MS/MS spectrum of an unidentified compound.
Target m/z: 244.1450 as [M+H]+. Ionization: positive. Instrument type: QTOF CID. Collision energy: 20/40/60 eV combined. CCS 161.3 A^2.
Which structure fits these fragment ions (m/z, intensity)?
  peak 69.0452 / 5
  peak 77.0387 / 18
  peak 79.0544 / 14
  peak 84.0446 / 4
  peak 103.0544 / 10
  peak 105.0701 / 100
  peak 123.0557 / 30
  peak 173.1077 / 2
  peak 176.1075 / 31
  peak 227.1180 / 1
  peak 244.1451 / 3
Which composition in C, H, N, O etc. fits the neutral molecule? C14H17N3O. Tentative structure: Cc1cccc(CNC(=O)CCn2cccn2)c1.
